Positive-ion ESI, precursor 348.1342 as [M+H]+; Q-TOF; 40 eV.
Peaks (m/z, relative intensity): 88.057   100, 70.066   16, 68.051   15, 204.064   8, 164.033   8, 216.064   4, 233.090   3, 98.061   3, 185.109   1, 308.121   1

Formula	C15H17F4N3O2
Smiles	O=C(C1CC(F)CN1)N1CCC(Oc2ccc(C(F)(F)F)cn2)C1
